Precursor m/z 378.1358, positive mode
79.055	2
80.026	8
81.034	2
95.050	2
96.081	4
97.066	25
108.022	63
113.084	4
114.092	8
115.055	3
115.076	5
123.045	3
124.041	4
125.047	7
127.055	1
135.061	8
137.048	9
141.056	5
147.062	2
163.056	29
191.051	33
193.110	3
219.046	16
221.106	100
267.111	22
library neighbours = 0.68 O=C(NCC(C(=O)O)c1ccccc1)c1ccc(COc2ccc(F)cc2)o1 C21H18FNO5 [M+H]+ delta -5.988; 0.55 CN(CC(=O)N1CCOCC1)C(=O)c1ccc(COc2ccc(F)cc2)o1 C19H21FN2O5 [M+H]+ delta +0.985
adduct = [M+H]+
neutral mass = 377.1275
candidate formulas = C19H20FNO6 (+2.8 ppm), C15H19F4N5S (-3.2 ppm), C16H25Cl2F4N (-4.0 ppm), C11H23Cl2F2N7O (-6.4 ppm), C14H24Cl2F3N3O (+9.7 ppm); 104 CHNOPSFCl formulas within 10 ppm
formula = C19H20FNO6
smiles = O=C(NC(C(=O)O)C1CCCOC1)c1ccc(COc2ccc(F)cc2)o1
instrument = Bruker timsTOF Pro 2
collision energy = 40 eV
ccs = 184.3
